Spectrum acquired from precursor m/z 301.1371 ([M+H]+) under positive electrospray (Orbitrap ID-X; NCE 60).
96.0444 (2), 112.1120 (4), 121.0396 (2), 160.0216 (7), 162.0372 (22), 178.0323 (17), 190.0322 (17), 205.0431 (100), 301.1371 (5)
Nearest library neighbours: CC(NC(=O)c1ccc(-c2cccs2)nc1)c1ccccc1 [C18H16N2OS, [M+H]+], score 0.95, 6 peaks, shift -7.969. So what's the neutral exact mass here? 300.1296. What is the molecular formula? C17H20N2OS. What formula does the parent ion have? C17H21N2OS+. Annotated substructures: amide, pyridine, thiophene. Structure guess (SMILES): O=C(NC1CCCCCC1)c1ccc(-c2ccsc2)nc1.
